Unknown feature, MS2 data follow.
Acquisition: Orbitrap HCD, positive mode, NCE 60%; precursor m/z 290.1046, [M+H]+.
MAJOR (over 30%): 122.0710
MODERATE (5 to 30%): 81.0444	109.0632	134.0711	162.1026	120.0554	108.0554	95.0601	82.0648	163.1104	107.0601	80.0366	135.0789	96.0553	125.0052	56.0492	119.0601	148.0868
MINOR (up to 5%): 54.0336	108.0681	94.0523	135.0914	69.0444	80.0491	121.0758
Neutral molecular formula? C15H16ClN3O. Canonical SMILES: Clc1ccccc1OC1CCN(c2cnccn2)CC1.
